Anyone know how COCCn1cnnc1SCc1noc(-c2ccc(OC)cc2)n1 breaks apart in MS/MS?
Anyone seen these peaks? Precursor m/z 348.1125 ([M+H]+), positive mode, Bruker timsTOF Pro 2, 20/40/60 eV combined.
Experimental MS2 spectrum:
tall: [135.045; 348.113 [C15H18N5O3S+]]
medium: [77.039 [C6H5+]; 128.028 [C4H6N3S+]; 134.061; 159.069; 160.054 [C5H10N3OS+]]
short: [92.026; 107.050 [C7H7O+]; 119.037; 133.053; 221.038 [C10H9N2O2S+]]
